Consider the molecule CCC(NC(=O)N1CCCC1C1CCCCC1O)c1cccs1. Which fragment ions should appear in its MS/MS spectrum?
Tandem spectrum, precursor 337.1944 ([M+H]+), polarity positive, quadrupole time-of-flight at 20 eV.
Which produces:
<x>114.056 125.043 152.144 170.155 178.123 195.150 196.137 213.161 235.181 253.191 319.185 337.195</x>
<y>36 325 549 1000 162 689 398 237 182 74 605 880</y>
<label>"" "C7H9S+" "C10H18N+" "C10H20NO+" "C11H16NO+" "C11H19N2O+" "" "C11H21N2O2+" "C14H23N2O+" "C14H25N2O2+" "C18H27N2OS+" "C18H29N2O2S+"</label>
